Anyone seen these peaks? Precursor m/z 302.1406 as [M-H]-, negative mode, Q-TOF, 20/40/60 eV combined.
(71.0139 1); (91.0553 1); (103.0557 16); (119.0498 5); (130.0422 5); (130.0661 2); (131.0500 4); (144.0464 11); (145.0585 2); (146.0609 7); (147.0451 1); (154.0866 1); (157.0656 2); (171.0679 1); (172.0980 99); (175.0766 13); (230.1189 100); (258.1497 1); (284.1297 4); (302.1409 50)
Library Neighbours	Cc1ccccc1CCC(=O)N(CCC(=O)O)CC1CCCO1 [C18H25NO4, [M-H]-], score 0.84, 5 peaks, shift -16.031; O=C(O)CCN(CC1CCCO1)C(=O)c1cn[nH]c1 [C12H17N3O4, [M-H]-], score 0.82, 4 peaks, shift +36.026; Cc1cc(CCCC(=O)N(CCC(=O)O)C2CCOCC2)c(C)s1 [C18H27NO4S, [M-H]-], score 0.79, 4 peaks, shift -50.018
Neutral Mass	303.1471
Formula	C17H21NO4
Fragments	284.1297 C17H18NO3-, 230.1189 C14H16NO2-, 172.0980 C8H14NO3-, 146.0609 C9H8NO-, 144.0464 C9H6NO-, 130.0422 C9H6O-, 119.0498 C8H7O-, 103.0557 C8H7-
Name	3-(1-{bicyclo[4.2.0]octa-1,3,5-trien-7-yl}-N-[(oxolan-2-yl)methyl]formamido)propanoic acid
Smiles	C(=O)(C1Cc2ccccc21)N(CCC(=O)O)CC1CCCO1
